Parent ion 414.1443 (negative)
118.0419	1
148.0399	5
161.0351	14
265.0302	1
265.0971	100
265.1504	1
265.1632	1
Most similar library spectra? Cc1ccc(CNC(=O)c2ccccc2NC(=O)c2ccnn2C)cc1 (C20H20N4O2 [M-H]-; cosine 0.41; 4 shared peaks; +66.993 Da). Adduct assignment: [M-H]-. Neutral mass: 415.1532. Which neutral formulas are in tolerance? C10H24F3N5O9 (-2.5 ppm), C14H19F2N9O4 (-3.0 ppm), C20H31ClNO2PS (+3.4 ppm), C24H21N3O4 (-3.9 ppm); 72 CHNOPSFCl formulas within 5 ppm. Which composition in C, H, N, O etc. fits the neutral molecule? C24H21N3O4. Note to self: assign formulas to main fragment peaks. 265.0971 C16H13N2O2-; 161.0351 C8H5N2O2-; 148.0399 C8H6NO2-. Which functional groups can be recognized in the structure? amide, benzene ring, pyrimidine. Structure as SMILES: O=C(NO)c1ccc(Cn2c(=O)n(CCc3ccccc3)c(=O)c3ccccc32)cc1. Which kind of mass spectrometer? Orbitrap ID-X. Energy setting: NCE 30.
